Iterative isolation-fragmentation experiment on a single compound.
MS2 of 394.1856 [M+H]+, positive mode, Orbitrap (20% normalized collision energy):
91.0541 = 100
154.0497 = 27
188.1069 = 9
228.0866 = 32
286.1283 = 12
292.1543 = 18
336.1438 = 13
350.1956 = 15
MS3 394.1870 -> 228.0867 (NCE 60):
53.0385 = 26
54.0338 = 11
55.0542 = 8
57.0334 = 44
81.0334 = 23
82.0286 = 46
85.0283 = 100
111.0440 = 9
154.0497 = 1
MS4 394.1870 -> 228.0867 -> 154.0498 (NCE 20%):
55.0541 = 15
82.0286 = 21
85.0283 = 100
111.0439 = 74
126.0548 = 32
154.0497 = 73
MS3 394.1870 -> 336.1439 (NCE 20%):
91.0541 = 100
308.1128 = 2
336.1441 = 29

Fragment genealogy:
C20H28NO7+ -(C10H14O2)-> C10H14NO5+ -(C3H6O2)-> C7H8NO3+
C20H28NO7+ -(C3H6O)-> C17H22NO6+
formula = C20H27NO7
smiles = CCOC(=O)COC1CC(NC(=O)OCc2ccccc2)C2OC(C)(C)OC12
